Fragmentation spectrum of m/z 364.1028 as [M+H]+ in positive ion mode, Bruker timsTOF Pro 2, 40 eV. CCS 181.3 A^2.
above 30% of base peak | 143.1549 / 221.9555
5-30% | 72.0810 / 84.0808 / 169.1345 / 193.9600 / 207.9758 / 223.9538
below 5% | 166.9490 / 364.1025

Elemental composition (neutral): C17H22BrN3O
Top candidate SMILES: CCN(C)CC1CCN(C(=O)c2cc3c(Br)cccc3[nH]2)C1
